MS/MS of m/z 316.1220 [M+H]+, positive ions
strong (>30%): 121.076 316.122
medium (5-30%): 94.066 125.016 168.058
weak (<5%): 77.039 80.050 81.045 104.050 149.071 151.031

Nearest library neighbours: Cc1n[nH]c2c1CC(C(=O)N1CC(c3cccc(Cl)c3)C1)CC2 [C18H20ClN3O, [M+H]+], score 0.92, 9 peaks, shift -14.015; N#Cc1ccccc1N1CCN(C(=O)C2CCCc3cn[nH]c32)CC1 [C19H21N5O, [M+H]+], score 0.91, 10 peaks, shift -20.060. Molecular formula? C17H18ClN3O. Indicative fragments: 125.016 = chlorobenzyl; 77.039 = phenyl. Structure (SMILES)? O=C(C1CCCc2[nH]ncc21)N1CC(c2cccc(Cl)c2)C1. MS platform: Bruker timsTOF Pro 2. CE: 20/40/60 eV combined. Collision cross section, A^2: 179.9.
